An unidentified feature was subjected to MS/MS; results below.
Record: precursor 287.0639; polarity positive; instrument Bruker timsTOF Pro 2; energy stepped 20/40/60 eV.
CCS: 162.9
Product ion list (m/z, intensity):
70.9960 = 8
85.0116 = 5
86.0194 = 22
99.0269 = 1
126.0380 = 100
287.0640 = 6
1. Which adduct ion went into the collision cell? [M+H]+
2. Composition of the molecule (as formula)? C10H14N4O2S2
3. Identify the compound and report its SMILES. Cc1nc(CNS(=O)(=O)c2cnn(C)c2)sc1C
